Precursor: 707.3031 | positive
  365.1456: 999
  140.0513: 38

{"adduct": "[2M+Na]+", "neutral_mass": "342.1555", "formula": "C17H21F3N2O2", "precursor_ion": "C34H42F6N4NaO4+", "smiles": "CC(C)(C(=O)NC1CCCCNC1=O)c1cccc(C(F)(F)F)c1", "instrument": "Bruker timsTOF Pro 2", "collision_energy": "60 eV", "ccs": "255.5"}
